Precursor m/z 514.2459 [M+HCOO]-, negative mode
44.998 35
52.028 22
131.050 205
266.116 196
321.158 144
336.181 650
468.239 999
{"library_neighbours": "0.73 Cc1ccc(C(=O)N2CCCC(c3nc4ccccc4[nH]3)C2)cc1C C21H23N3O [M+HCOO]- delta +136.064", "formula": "C28H31N5O2", "neutral_losses": "CH2O2 (formic acid from the adduct) to 468.239", "class": "Organoheterocyclic compounds / Pyrrolopyrimidines", "smiles": "CC1(C)C(=O)N(C2CCc3c(O)cccc32)c2nc(Nc3cccc(CN4CCCC4)c3)ncc21", "instrument": "Orbitrap ID-X, MSn scans merged into one pseudo-MS2", "collision_energy": "NCE 15/20/40/60 merged"}
